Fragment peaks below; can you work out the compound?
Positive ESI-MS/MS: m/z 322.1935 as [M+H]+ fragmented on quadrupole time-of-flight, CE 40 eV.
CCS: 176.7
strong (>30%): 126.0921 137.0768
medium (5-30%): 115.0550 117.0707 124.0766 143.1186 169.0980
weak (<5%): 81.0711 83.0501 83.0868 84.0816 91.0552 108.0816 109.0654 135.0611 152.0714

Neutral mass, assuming [M+H]+: 322.1935 - 1.0073 = 321.1862 Da.
Only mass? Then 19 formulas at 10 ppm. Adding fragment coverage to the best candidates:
C14H25F2N3O3 -0.5 ppm, 68%
C17H24FN3O2 +3.0 ppm, 94%
C10H21F2N9O +7.8 ppm, 75%
C12H27N5O3S +8.6 ppm, 68%
Note: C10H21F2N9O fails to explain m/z 169.0980, but C17H24FN3O2 accounts for it as C8H13N2O2+.
Scoring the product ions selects C17H24FN3O2 (mass error +3.0 ppm, RDBE 7).
Proposed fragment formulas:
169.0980 C8H13N2O2+, loss of C9H12FN
152.0714 C8H10NO2+, loss of C9H15FN2
143.1186 C7H15N2O+, loss of C10H10FNO
137.0768 C9H10F+, loss of C8H15N3O2
126.0921 C7H12NO+, loss of C10H13FN2O
84.0816 C5H10N+, loss of C12H15FN2O2; tetrahydropyridinium (piperidine type)
81.0711 C6H9+, loss of C11H16FN3O2
Product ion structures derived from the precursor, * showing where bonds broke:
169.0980 *C(=O)N1CCCC(CC(N)=O)C1
152.0714 *C(=O)CC1CCCN(C(*)=O)C1
143.1186 *N1CCCC(CC(N)=O)C1
137.0768 *C(C)c1ccc(C)c(F)c1
Answer: C17H24FN3O2, Cc1ccc(C(C)NC(=O)N2CCCC(CC(N)=O)C2)cc1F
